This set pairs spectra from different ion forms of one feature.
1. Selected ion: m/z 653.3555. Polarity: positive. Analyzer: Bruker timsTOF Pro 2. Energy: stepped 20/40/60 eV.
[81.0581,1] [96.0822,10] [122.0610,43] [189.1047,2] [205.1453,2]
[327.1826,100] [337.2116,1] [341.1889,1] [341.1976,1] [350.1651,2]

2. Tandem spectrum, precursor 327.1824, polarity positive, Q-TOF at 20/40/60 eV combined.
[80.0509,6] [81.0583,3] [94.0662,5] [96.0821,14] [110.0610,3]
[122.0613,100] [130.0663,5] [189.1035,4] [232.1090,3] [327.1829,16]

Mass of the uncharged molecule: 326.1741 from 653.3555 as [2M+H]+, 326.1751 from 327.1824 as [M+H]+.
Q: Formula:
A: C18H22N4O2
Q: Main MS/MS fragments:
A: from the [2M+H]+ precursor, 327.1826 C18H23N4O2+, 122.0610 C7H8NO+, 96.0822 C6H10N+
Q: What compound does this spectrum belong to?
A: 1,3-dimethyl-N-{[(2R,3S)-1-methyl-5-oxo-2-(pyridin-4-yl)pyrrolidin-3-yl]methyl}-1H-pyrrole-2-carboxamide
Q: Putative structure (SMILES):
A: Cc1ccn(C)c1C(=O)NCC1CC(=O)N(C)C1c1ccncc1
